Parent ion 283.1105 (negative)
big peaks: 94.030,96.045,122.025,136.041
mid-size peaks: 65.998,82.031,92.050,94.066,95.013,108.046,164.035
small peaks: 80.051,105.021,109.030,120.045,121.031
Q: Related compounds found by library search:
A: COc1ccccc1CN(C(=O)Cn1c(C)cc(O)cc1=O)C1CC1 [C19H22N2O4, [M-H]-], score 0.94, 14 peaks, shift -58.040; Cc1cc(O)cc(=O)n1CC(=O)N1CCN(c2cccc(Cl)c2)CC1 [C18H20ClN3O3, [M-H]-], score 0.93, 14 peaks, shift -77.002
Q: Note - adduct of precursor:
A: [M-H]-
Q: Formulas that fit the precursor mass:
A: C13H17FN2O4 (+1.9 ppm), C11H22FO5P (-3.9 ppm), C11H14F2N6O (-6.8 ppm); 31 CHNOPSFCl formulas within 10 ppm
Q: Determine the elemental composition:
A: C13H17FN2O4
Q: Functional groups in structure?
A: amide; alcohol; pyridine; pyrrolidine
Q: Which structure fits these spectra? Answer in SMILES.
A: Cc1cc(O)cc(=O)n1CC(=O)N1CC(F)CC1CO
Q: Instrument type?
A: Bruker timsTOF Pro 2
Q: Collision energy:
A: 60 eV
Q: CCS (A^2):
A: 161.3
